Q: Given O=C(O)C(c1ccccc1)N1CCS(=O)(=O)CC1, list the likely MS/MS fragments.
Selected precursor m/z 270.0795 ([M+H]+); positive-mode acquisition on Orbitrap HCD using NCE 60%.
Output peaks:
```text
#1 79.0540 999 C6H7+
#2 95.0490 86
#3 105.0697 22
#4 107.0490 258 C7H7O+
#5 135.0440 36 C8H7O2+
#6 136.0426 24 C4H10NO2S+
```
